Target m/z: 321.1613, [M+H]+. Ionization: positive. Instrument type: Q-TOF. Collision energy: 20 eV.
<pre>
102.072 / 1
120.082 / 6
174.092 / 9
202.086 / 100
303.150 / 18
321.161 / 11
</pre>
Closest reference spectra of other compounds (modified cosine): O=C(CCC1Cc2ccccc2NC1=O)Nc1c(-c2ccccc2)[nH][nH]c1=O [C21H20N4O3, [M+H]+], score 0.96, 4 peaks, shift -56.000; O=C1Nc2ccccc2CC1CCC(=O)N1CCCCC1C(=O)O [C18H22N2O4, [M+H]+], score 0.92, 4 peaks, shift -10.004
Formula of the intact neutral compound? C17H21FN2O3
Formula, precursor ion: C17H22FN2O3+
Exercise: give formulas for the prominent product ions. 303.150 C17H20FN2O2+; 202.086 C12H12NO2+; 174.092 C11H12NO+; 120.082 C5H11FNO+
functional_groups: amide; lactam; alcohol; benzene ring; pyrrolidine
Structure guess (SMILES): O=C1Nc2ccccc2CC1CCC(=O)N1CC(F)CC1CO
Known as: 3-{3-[(2S,4S)-4-fluoro-2-(hydroxymethyl)pyrrolidin-1-yl]-3-oxopropyl}-1,2,3,4-tetrahydroquinolin-2-one
